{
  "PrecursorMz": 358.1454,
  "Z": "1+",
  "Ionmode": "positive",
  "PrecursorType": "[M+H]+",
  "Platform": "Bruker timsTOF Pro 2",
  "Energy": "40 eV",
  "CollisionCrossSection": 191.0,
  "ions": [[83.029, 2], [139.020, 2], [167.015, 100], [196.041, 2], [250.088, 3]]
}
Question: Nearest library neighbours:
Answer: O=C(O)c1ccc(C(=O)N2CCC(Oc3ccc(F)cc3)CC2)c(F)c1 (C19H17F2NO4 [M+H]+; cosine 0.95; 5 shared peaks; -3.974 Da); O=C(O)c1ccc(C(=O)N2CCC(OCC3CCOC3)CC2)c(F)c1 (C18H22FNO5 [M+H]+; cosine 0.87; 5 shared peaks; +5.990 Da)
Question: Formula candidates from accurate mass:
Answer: C20H20FNO4 (+1.4 ppm), C12H27N3O5S2 (-3.1 ppm), C10H24N5O7P (-9.0 ppm); 69 CHNOPSFCl formulas within 10 ppm
Question: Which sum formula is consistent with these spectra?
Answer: C20H20FNO4
Question: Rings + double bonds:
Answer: 11
Question: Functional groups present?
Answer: carboxylic acid; amide; benzene ring; piperidine; aryl fluoride
Question: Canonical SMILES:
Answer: c1(C(=O)N2CCC(Oc3ccc(C)cc3)CC2)ccc(C(=O)O)cc1F
